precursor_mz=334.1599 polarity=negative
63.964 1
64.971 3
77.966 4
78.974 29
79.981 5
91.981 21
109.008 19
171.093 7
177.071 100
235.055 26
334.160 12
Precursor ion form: [M-H]-. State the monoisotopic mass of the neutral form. 335.1667. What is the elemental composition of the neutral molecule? C17H25N3O2S. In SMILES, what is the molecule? Cc1cccc2[nH]cc(CCNS(=O)(=O)N(C)C(C)C3CC3)c12. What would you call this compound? (1-cyclopropylethyl)(methyl){[2-(4-methyl-1H-indol-3-yl)ethyl]sulfamoyl}amine. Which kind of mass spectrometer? Bruker timsTOF Pro 2. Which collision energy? stepped 20/40/60 eV. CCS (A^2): 173.2.
